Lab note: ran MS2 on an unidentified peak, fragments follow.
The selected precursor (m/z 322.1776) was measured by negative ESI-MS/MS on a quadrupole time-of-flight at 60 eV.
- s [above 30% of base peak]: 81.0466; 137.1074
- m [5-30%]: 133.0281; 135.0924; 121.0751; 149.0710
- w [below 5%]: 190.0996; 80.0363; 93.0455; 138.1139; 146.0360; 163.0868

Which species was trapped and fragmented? [M-H]-
Neutral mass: 323.1845
Major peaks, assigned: 137.1074 C8H13N2-; 135.0924 C8H11N2-; 81.0466 C4H5N2-
Top-ranked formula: C16H25N3O4
Predicted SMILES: COC1CC(CC(=O)O)N(C(=O)c2cnn(CC(C)C)c2C)C1
